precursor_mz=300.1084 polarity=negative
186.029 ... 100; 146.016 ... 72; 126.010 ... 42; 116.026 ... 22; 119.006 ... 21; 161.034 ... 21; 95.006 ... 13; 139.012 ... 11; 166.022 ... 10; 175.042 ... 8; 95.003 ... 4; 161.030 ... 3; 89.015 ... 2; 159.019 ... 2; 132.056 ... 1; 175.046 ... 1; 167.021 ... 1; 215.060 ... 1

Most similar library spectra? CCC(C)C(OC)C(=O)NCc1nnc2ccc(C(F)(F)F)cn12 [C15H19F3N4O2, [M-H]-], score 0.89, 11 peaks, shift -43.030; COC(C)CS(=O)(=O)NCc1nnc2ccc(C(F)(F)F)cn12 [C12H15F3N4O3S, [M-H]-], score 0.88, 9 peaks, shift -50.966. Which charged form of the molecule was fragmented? [M-H]-. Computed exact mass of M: 301.1150. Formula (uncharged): C12H14F3N5O. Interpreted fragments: 186.029 C7H3F3N3-, 146.016 C7HFN3-, 116.026 C6H2N3-. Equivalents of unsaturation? 7. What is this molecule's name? 3-(propan-2-yl)-1-{[6-(trifluoromethyl)-[1,2,4]triazolo[4,3-a]pyridin-3-yl]methyl}urea. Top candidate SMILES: CC(C)NC(=O)NCc1nnc2ccc(C(F)(F)F)cn12. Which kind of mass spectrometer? Bruker timsTOF Pro 2. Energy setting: 40 eV. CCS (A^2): 162.6.
